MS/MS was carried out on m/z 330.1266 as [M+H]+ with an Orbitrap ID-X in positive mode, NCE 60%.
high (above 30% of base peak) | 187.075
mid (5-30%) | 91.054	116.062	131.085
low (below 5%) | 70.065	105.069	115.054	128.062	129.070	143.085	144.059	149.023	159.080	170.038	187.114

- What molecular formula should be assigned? C17H19N3O2S
- Candidate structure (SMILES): CCCc1nnc(NC(=O)c2oc3cc(C)c(C)cc3c2C)s1
